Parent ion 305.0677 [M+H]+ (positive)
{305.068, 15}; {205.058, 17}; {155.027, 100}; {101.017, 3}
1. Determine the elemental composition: C11H11F3N4OS
2. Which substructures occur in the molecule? amide; pyrazole; thiazole; trifluoromethyl
3. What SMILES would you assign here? Cc1cc(C(F)(F)F)nn1CCC(=O)Nc1nccs1
4. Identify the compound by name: 3-[5-methyl-3-(trifluoromethyl)-1H-pyrazol-1-yl]-N-(1,3-thiazol-2-yl)propanamide
5. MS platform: Orbitrap ID-X
6. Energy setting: NCE 15
